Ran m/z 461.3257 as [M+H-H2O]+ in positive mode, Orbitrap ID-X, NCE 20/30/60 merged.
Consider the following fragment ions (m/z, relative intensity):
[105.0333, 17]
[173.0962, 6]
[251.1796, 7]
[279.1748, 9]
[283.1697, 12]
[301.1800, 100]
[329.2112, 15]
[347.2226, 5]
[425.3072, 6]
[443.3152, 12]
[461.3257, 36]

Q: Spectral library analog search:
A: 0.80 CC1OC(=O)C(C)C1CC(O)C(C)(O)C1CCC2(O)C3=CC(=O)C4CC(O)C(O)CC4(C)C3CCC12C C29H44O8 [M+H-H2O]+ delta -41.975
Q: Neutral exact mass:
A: 478.3294
Q: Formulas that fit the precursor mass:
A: C28H46O6 (-0.9 ppm), C27H41F3N4 (+1.4 ppm), C21H43F5N4O2 (-3.4 ppm), C29H42N4O2 (-3.7 ppm); 26 CHNOPSFCl formulas within 5 ppm
Q: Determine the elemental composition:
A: C28H46O6
Q: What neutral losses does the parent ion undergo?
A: H2O (water) to 443.3152, H4O2 (two waters) to 425.3072
Q: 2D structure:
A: O=C1C=C2C(CCC3(C)C(C(C)(O)C(O)CC(C)C(C)C)CCC23O)C2(C)CC(O)C(O)CC12
Q: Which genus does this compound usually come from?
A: Polyporus
